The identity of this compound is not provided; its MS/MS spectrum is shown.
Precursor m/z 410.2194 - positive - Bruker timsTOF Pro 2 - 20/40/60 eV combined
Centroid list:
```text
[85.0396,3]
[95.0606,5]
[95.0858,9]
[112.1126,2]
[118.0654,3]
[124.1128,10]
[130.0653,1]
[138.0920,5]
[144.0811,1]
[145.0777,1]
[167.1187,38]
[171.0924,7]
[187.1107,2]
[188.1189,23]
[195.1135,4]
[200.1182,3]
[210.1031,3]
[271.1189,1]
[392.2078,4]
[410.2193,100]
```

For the [M+H]+ case the neutral comes to 410.2194 - 1.0073 = 409.2121 Da.
Exam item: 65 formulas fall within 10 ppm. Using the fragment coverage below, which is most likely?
C22H27N5O3 +1.8 ppm, 100%
C20H32N3O4P -2.2 ppm, 98%
C21H32ClN3O3 -2.7 ppm, 98%
C17H28ClN9O +3.9 ppm, 98%
C16H28N9O2P +4.3 ppm, 100%
Coverage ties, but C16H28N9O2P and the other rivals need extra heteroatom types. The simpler C22H27N5O3 is right (+1.8 ppm; RDBE 12).
Product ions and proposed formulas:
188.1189 C11H14N3+, loss of C11H14N2O3
171.0924 C11H11N2+, loss of C11H17N3O3
167.1187 C9H15N2O+, loss of C13H13N3O2
138.0920 C8H12NO+, loss of C14H16N4O2
124.1128 C8H14N+, loss of C14H14N4O3
95.0858 C7H11+, loss of C15H17N5O3
95.0606 C5H7N2+, loss of C17H21N3O3
Which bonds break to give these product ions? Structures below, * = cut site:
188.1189 *Nc1c(C)nn(-c2ccccc2)c1C
171.0924 *c1c(C)nn(-c2ccccc2)c1C
95.0858 *C1(*)CCCCCC1
95.0606 *c1c(C)nn(*)c1C
This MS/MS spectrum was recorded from Cc1nn(-c2ccccc2)c(C)c1NC(=O)CN1C(=O)NC2(CCCCCC2)C1=O, which has the formula C22H27N5O3.
